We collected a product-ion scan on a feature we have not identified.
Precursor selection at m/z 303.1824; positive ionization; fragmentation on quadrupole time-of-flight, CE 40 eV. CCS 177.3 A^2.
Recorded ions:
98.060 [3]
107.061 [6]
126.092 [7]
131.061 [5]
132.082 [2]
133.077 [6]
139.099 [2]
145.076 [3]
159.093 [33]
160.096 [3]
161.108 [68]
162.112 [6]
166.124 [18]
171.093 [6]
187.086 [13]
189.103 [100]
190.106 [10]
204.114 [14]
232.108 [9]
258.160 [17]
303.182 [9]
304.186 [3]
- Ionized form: [M+H]+
- From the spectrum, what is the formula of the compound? C16H22N4O2
- Please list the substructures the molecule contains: amide; aniline nitrogen; pyridine; piperidine; pyrrolidine
- Assigned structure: NC(=O)c1cc(N2CCC(C(=O)N3CCCC3)CC2)ccn1
